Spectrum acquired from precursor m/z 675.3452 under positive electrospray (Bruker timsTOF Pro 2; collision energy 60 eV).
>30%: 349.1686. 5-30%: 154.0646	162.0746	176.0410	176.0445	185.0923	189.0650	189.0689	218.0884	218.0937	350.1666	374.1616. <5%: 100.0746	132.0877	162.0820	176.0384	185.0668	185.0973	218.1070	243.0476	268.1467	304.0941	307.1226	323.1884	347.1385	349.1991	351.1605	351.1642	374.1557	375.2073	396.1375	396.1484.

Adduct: [2M+Na]+
Formula: C15H26N4O2S
Groups: urea, thioether
Smiles: CC(C)c1noc(CCCNC(=O)N2CCSCCC2C)n1
